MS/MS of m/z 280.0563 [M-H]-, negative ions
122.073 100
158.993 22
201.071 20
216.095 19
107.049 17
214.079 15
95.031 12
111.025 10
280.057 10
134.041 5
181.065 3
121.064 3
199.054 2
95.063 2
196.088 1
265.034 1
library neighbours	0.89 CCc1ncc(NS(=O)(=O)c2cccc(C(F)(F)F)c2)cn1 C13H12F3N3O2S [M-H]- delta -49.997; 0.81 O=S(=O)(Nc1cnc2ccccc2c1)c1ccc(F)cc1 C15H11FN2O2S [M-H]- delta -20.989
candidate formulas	C12H12FN3O2S (+0.5 ppm), C12H9F6N (-1.2 ppm), C9H11ClF3N5 (-6.9 ppm), C12H9F2N3O3 (+8.5 ppm); 37 CHNOPSFCl formulas within 10 ppm
formula	C12H12FN3O2S
fragments	158.993 C6H4FO2S-; 122.073 C6H8N3-; 95.031 C6H4F-
groups	sulfonamide, benzene ring, pyrimidine, aryl fluoride
smiles	CCc1ncc(NS(=O)(=O)c2cccc(F)c2)cn1
name	N-(2-ethylpyrimidin-5-yl)-3-fluorobenzene-1-sulfonamide
instrument	Bruker timsTOF Pro 2
collision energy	40 eV
ccs	159.7
